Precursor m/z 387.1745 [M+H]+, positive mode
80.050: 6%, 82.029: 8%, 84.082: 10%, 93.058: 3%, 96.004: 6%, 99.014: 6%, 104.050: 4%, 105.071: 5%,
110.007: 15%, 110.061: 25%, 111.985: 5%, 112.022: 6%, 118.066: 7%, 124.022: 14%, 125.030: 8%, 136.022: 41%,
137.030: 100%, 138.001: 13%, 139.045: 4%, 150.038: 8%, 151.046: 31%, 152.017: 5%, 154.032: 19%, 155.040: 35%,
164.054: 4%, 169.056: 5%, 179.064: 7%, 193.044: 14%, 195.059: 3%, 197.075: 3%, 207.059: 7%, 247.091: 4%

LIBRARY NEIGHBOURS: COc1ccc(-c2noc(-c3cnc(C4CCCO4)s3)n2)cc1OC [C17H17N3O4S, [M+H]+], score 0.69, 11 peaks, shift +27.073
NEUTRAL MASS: 386.1664
FORMULA: C21H26N2O3S
FRAGMENTS: 155.040 C7H9NOS+, 151.046 C8H9NS+, 137.030 C7H7NS+, 136.022 C7H6NS+, 110.061 C6H8NO+
SMILES: Cc1ccc(C)c(OC2CCN(C(=O)c3cnc(C4CCCO4)s3)CC2)c1
INSTRUMENT: Bruker timsTOF Pro 2
COLLISION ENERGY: 60 eV
CCS: 205.1
